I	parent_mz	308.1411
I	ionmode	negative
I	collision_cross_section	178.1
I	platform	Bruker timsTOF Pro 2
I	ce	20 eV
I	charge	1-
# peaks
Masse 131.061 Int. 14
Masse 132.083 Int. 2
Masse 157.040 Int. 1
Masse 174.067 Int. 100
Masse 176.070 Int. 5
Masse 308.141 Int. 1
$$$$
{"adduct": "[M-H]-", "precursor_ion": "C18H18N3O2-", "fragments": "176.070 C10H10NO2-, 174.067 C9H8N3O-, 131.061 C8H7N2-", "formula": "C18H19N3O2", "smiles": "N#Cc1cccc(CNC(=O)NC(CO)Cc2ccccc2)c1"}
